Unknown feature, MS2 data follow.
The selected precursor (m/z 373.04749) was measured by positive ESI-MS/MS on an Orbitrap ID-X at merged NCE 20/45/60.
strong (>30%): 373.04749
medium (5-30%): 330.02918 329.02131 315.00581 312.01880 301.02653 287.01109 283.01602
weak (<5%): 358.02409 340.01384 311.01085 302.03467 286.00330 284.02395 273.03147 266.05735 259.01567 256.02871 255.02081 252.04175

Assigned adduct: [M+H]+. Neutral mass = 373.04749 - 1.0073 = 372.0402 Da.
Formula: C19H13ClO6, +0.4 ppm, RDBE 13 (one of 100 candidates at 5 ppm).
Sub-formulas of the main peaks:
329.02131 C17H10ClO5+, loss of C2H4O
312.01880 C17H9ClO4+, loss of C2H5O2
301.02653 C16H10ClO4+, loss of C3H4O2
287.01109 C15H8ClO4+, loss of C4H6O2
283.01602 C16H8ClO3+, loss of C3H6O3
Putative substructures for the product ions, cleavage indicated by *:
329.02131 *C1Oc2cc3oc4ccc(Cl)c(OC)c4c(=O)c3c(OC)c2C1*
312.01880 *c1c(Cl)ccc2oc3cc4c(c(*)c3c(=O)c12)C1C=COC1O4
287.01109 *c1cc2oc3ccc(Cl)c(OC)c3c(=O)c2c(OC)c1*
Structure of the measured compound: Austocystin A, C19H13ClO6, COc1c(Cl)ccc2oc3cc4c(c(OC)c3c(=O)c12)C1C=COC1O4.
No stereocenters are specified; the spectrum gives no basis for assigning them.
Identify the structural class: 1-benzopyrans
